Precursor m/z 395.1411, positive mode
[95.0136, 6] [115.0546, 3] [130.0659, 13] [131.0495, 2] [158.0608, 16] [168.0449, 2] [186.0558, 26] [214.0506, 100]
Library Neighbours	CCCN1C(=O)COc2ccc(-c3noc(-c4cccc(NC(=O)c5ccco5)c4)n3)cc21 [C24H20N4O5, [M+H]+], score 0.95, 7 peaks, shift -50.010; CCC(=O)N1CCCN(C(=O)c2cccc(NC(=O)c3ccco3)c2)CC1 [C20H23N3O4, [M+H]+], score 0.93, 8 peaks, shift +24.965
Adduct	[M+H]+
Neutral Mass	394.1329
Formula	C22H19FN2O4
Smiles	O=C(Nc1cccc(C(=O)Nc2cc(F)ccc2OCC2CC2)c1)c1ccco1
Name	N-(3-{[2-(cyclopropylmethoxy)-5-fluorophenyl]carbamoyl}phenyl)furan-2-carboxamide
Instrument	Bruker timsTOF Pro 2
Collision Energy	40 eV
Ccs	196.9
